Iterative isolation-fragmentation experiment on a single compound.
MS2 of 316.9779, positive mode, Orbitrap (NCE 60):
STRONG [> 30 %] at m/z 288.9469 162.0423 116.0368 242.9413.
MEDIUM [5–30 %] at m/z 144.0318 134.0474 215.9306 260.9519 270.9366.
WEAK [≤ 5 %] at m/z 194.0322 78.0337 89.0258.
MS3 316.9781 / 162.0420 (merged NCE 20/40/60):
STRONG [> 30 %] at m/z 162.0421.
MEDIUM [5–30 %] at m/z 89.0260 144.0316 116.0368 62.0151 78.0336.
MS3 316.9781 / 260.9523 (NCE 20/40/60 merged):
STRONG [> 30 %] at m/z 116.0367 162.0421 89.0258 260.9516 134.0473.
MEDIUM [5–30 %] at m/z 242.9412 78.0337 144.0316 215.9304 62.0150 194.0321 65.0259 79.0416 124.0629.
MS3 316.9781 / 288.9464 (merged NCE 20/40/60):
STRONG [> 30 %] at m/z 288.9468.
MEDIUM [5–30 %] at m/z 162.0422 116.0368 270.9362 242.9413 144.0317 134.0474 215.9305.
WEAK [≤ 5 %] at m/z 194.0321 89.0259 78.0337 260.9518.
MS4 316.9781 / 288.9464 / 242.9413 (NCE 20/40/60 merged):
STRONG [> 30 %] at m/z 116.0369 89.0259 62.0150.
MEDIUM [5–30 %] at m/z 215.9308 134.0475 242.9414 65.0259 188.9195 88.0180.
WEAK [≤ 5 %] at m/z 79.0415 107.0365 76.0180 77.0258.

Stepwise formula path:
C10H10IN2O2+, minus C2H4I gives C8H6N2O2+
C10H10IN2O2+, minus C3H4O gives C7H6IN2O+
C10H10IN2O2+, minus C2H4 gives C8H6IN2O2+, minus CH2O2 gives C7H4IN2+
adduct	[M+H]+
formula	C10H9IN2O2
smiles	CCOC(=O)c1cn2cc(I)ccc2n1
